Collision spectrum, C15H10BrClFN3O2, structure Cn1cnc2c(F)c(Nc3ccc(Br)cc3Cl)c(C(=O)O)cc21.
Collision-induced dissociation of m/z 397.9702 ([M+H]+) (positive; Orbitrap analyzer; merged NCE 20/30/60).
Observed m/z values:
149.0511 <999> = C8H6FN2+; 397.9704 <711> = C15H11BrClFN3O2+; 133.0762 <307> = C8H9N2+; 203.9213 <294> = C6H4BrClN+; 225.0701 <256>; 353.9805 <225> = C14H11BrClFN3+; 286.0183 <200> = C14H6ClFN3O+
